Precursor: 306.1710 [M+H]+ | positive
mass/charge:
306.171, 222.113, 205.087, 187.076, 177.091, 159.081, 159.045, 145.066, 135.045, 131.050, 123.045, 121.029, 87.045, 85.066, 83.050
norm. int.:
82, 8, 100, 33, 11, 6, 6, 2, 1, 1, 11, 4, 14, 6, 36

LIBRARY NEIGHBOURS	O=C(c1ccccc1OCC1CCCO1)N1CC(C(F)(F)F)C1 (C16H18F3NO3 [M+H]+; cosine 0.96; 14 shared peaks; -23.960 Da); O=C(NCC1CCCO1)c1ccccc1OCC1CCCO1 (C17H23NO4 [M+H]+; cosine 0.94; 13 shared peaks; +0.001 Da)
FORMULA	C17H23NO4
FRAGMENTS	222.113 C12H16NO3+, 205.087 C12H13O3+, 187.076 C12H11O2+, 177.091 C11H13O2+, 159.045 C10H7O2+, 123.045 C7H7O2+, 87.045 C4H7O2+, 83.050 C5H7O+
SMILES	O=C(NC1CCOCC1)c1ccccc1OCC1CCCO1
INSTRUMENT	Bruker timsTOF Pro 2
COLLISION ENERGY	20 eV
CCS	174.8
